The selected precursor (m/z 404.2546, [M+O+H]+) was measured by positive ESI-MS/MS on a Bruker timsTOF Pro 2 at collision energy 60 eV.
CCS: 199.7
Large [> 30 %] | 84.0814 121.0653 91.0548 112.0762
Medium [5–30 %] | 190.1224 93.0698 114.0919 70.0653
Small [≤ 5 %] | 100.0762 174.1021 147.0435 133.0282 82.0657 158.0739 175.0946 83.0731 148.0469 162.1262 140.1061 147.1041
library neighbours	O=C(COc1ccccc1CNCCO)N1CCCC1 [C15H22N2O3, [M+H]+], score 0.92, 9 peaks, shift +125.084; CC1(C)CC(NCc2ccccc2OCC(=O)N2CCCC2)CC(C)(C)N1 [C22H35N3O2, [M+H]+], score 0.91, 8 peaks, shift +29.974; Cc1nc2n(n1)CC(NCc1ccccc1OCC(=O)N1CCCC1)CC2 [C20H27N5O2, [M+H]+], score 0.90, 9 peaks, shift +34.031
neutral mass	387.2522
formula	C22H33N3O3
fragments	121.0653 C8H9O+; 91.0548 C7H7+; 84.0814 C5H10N+
diagnostic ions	100.0762 = methylene-morpholinium, 91.0548 = benzyl/tropylium, 70.0653 = pyrrolinium (proline/pyrrolidine immonium)
groups	amide, tertiary amine, benzene ring, morpholine, pyrrolidine
smiles	CC1C(N2CCOCC2)CCN1Cc1ccccc1OCC(=O)N1CCCC1
